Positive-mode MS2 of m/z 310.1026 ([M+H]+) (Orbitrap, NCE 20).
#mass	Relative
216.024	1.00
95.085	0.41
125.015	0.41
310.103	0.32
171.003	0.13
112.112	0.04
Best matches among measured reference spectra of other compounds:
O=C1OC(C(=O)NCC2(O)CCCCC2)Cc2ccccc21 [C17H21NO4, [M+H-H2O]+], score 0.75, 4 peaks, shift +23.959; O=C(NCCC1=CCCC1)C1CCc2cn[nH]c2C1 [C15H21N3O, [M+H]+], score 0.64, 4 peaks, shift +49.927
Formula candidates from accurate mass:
C16H20ClNOS (-0.3 ppm), C14H13F6N (+0.3 ppm), C12H18F2NO4P (+3.8 ppm), C11H20ClF4NS (+3.9 ppm), C9H17ClFN7S (+4.7 ppm); 23 CHNOPSFCl formulas within 5 ppm
Give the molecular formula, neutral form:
C16H20ClNOS
SMILES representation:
O=C(CSCc1ccccc1Cl)NC1CC2CCC1C2
